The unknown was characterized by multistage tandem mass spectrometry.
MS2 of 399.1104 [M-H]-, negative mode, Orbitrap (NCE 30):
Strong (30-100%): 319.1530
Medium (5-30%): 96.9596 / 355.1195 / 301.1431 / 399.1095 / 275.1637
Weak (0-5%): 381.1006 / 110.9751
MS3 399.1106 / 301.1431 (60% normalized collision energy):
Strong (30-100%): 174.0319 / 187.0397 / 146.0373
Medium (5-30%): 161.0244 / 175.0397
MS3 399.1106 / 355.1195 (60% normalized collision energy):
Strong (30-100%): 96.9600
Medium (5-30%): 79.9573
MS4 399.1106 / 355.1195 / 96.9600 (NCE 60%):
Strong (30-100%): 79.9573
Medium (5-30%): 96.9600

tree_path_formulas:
C18H23O8S-, minus H2O4S gives C18H21O4-
C18H23O8S-, minus CO2 gives C17H23O6S-, minus C17H22O2 gives HO4S-
1. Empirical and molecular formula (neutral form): C18H24O8S
2. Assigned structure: CC1CCCC(O)CCCC=Cc2cc(OS(=O)(=O)O)cc(O)c2C(=O)O1
